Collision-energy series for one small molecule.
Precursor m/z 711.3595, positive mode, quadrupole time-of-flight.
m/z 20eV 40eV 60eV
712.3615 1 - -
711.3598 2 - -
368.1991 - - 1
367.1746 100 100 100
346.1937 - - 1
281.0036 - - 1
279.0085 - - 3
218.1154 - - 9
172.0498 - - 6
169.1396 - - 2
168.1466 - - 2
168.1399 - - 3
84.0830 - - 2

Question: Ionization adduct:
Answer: [2M+Na]+
Question: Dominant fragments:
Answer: 367.1746 C18H24N4NaO3+
Question: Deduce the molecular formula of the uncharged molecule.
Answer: C18H24N4O3
Question: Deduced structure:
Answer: COc1cc(-c2noc(C(CC(C)C)N3CCCCC3=O)n2)ccn1
